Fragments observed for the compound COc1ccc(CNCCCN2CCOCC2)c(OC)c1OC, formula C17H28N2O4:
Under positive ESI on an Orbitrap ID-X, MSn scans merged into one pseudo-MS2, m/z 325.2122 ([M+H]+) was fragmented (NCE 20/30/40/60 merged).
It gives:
- MAJOR: 65.0385 [C5H5+], 166.0624 [C9H10O3+], 181.0859 [C10H13O3+]
- MODERATE: 77.0385 [C6H5+], 78.0463 [C6H6+], 91.0541 [C7H7+], 95.0491 [C6H7O+], 105.0334 [C7H5O+], 121.0283 [C7H5O2+], 135.0440 [C8H7O2+], 136.0518 [C8H8O2+], 151.0389 [C8H7O3+], 165.0546 [C9H9O3+]
- MINOR: 79.0542 [C6H7+], 106.0413 [C7H6O+], 325.2122 [C17H29N2O4+]
